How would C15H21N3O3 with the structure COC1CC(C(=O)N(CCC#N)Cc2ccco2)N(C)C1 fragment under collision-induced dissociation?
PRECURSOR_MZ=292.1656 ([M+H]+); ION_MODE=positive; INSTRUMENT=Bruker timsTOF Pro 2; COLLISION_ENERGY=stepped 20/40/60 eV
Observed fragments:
81.0350	233	C5H5O+
82.0665	645	C5H8N+
114.0924	999	C6H12NO+
210.1247	76	C10H16N3O2+
292.1665	289	C15H22N3O3+
